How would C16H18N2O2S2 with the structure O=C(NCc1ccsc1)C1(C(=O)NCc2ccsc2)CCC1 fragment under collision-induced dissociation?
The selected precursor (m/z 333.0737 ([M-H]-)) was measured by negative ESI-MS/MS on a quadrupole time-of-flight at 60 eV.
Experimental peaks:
82.997 874
96.999 123
98.061 999
110.007 28
111.015 613
112.022 338
112.027 50
138.001 21
165.028 30
166.029 49
166.033 181
